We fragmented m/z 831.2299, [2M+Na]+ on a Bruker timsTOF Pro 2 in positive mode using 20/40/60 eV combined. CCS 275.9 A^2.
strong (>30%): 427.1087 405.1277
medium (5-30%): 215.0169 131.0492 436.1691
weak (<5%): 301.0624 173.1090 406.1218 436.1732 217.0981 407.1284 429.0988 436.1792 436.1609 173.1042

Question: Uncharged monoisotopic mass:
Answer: 404.1195
Question: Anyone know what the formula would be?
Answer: C23H20N2O3S
Question: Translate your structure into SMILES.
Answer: O=C1CC(c2ccccc2)N(C(=O)c2cc3c(s2)-c2ccccc2OC3)CCN1
